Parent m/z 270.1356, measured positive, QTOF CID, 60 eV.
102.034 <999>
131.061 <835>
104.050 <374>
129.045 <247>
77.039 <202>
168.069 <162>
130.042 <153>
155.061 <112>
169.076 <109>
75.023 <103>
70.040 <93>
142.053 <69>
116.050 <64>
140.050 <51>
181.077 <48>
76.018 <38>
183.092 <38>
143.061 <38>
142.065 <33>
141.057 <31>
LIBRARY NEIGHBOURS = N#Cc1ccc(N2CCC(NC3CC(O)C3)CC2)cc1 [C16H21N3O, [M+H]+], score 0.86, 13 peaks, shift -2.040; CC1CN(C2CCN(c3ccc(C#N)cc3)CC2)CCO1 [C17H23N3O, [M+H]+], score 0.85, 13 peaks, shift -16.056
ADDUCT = [M+H]+
FORMULA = C14H15N5O
FRAGMENTS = 131.061 C8H7N2+, 129.045 C8H5N2+, 104.050 C7H6N+, 102.034 C7H4N+, 77.039 C6H5+
DIAGNOSTIC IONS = 77.039 = phenyl
SMILES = N#Cc1ccc(N2CCC(O)(Cn3ccnn3)C2)cc1
NAME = 4-{3-hydroxy-3-[(1H-1,2,3-triazol-1-yl)methyl]pyrrolidin-1-yl}benzonitrile
